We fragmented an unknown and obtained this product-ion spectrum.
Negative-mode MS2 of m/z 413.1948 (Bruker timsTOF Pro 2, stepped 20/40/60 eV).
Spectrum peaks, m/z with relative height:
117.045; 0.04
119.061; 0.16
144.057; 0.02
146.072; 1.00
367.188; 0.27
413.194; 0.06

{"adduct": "[M+HCOO]-", "formula": "C19H24N6O2", "smiles": "CC(C)n1cc(C2OCCC2NC(=O)NCc2ccc3cncn3c2)cn1"}
